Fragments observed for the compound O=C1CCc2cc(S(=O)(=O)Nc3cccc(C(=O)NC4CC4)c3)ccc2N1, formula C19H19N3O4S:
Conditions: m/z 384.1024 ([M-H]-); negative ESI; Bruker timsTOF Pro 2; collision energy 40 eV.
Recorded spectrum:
strong (>30%): 145.0535 [C9H7NO-] 299.0499 [C15H11N2O3S-] 384.1026 [C19H18N3O4S-]
medium (5-30%): 161.0483 175.0880 [C10H11N2O-] 237.1026 271.0544 [C14H11N2O2S-] 320.1401
